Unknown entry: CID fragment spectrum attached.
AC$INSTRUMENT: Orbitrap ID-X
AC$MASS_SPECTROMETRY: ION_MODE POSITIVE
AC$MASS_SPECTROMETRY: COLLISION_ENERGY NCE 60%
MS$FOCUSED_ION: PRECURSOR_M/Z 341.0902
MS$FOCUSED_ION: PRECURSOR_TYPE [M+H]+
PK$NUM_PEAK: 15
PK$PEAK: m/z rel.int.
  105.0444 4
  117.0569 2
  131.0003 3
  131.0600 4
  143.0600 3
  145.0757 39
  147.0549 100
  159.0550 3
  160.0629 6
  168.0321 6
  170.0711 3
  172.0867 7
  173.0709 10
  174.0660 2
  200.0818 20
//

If [M+H]+ is correct, the neutral compound is 341.0902 - 1.0073 = 340.0829 Da.
The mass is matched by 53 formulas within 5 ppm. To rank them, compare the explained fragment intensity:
C16H13ClN6O -3.0 ppm, 100%
C13H16N4O5S -3.6 ppm, 100%
C14H9FN8O2 -1.0 ppm, 99%
C16H12F4N2O2 -1.7 ppm, 99%
C13H13FN4O6 +3.0 ppm, 99%
Coverage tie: C16H13ClN6O and C13H16N4O5S. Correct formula C16H13ClN6O, mass error -3.0 ppm, RDBE 13.
Key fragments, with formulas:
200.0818 C11H10N3O+, loss of C5H4ClN3
172.0867 C10H10N3+, loss of C6H4ClN3O
170.0711 C10H8N3+, loss of C6H6ClN3O
168.0321 C7H7ClN3+, loss of C9H7N3O
105.0444 C6H5N2+, loss of C10H9ClN4O
Record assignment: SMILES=O=c1ccc(-c2ccncc2)nn1C1CN(c2ncc(Cl)cn2)C1; formula=C16H13ClN6O
